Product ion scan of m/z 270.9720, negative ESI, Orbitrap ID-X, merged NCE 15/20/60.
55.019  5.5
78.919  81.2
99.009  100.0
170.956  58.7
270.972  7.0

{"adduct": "[M-H]-", "formula": "C9H9BrN2O3", "diagnostic_ions": "78.919 = bromide", "smiles": "O=C(O)CCC(=O)Nc1ccc(Br)cn1", "name": "Bikinin"}
